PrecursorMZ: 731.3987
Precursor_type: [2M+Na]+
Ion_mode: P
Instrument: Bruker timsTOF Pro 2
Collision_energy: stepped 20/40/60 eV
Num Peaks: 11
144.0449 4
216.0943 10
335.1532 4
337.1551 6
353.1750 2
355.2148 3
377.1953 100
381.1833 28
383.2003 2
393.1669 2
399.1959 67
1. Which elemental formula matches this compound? C20H26N4O2
2. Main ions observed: 377.1953 C20H26N4NaO2+; 144.0449 C9H6NO+
3. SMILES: CC(C)Cn1nccc1C(=O)N1CCCNC(=O)C1Cc1ccccc1
